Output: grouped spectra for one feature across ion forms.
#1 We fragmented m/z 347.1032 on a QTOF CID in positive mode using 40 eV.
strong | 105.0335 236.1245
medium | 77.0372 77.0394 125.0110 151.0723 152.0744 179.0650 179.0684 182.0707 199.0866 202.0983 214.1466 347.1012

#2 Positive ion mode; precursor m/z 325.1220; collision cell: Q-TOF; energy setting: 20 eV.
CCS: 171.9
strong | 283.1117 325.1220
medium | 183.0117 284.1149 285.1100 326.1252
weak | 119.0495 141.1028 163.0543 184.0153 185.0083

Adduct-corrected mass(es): 324.1140 from 347.1032 as [M+Na]+, 324.1147 from 325.1220 as [M+H]+.
{"formula": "C15H20N2O4S", "fragments": "from the [M+H]+ precursor, 283.1117 C13H19N2O3S+, 183.0117 C8H7O3S+, 141.1028 C7H13N2O+", "name": "1-[4-(2,3-dihydro-1-benzofuran-5-sulfonyl)-1,4-diazepan-1-yl]ethan-1-one", "smiles": "CC(=O)N1CCCN(S(=O)(=O)c2ccc3c(c2)CCO3)CC1"}
